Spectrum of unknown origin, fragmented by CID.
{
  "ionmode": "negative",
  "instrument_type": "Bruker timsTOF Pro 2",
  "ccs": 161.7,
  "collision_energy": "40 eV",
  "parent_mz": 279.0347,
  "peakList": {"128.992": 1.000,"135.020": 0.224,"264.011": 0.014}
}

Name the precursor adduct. [M-H]-
MolecularFormula: C13H10ClFN2O2
Output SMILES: COc1ccc(NC(=O)c2cc(Cl)ccc2F)cn1
Exam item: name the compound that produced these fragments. 5-chloro-2-fluoro-N-(6-methoxypyridin-3-yl)benzamide
